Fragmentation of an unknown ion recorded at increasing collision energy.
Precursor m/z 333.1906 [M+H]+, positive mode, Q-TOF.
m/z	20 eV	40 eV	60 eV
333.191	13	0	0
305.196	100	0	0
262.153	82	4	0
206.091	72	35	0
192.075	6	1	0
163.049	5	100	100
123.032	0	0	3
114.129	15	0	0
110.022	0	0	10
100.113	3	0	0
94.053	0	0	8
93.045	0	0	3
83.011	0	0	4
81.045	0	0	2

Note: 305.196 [C14H24F3N4+] is the top peak at low CE, replaced by 163.049 [C6H6F3N2+] once the energy is high.
fragments: 305.196 C14H24F3N4+; 262.153 C12H19F3N3+; 206.091 C8H11F3N3+; 163.049 C6H6F3N2+; 114.129 C7H16N+
formula: C15H23F3N4O
smiles: CC(C)CC1C(=O)NCCCN1Cc1ccn(CC(F)(F)F)n1
